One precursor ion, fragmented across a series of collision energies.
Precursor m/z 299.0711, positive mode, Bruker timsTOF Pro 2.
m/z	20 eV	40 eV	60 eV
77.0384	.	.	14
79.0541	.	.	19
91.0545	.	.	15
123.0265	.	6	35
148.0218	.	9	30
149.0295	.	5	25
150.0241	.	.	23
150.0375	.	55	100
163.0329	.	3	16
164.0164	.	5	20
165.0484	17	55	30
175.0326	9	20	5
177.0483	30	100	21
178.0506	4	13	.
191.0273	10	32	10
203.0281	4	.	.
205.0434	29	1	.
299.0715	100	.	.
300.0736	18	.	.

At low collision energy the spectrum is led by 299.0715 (C13H11N6OS+); at high energy, 150.0375 (C8H8NS+) takes over.
Question: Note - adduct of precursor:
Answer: [M+H]+
Question: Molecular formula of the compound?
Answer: C13H10N6OS
Question: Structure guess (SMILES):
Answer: Cc1ccc2nc(NC(=O)Cn3cnc(C#N)n3)sc2c1
